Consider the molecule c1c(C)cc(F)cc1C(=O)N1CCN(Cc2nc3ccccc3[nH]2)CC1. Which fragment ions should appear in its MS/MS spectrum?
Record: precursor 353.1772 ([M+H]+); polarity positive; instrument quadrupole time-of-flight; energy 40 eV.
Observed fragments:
> 30 %: 137.040	131.061	235.125. 5–30 %: 180.083	206.098	109.046. ≤ 5 %: 223.125	98.085	104.050.
